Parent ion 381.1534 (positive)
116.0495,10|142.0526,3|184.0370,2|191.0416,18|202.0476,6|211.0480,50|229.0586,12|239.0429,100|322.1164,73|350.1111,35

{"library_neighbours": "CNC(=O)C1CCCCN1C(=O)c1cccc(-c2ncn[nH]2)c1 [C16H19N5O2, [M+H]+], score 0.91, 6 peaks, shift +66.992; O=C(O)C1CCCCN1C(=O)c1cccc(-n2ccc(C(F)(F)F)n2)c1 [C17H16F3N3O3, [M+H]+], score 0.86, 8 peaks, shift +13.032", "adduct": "[M+H]+", "neutral_mass": "380.1460", "candidate_formulas": "C18H19F3N4O2 (+0.3 ppm), C21H18F2N4O (+3.3 ppm), C16H24F3N2O3P (-4.1 ppm); 56 CHNOPSFCl formulas within 5 ppm", "formula": "C18H19F3N4O2", "smiles": "CNC(=O)C1(NC(=O)c2cccc(-n3nccc3C(F)(F)F)c2)CCCC1", "instrument": "Orbitrap ID-X", "collision_energy": "stepped or merged NCE 15/20/60"}
